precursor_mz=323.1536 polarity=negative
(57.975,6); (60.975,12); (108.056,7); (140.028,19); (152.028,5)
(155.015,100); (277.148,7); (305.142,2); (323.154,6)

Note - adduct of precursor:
[M-H]-
Neutral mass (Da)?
324.1620
What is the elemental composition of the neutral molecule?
C15H24N4O2S
Write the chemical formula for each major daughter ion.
277.148 C14H21N4S-; 140.028 C5H6N3S-; 60.975 CHOS-
Proposed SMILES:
CC1CCCC(NC(=O)C[S+]([O-])c2n[nH]c(C3CC3)n2)C1C
Which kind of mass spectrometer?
Orbitrap ID-X
CE:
NCE 30%
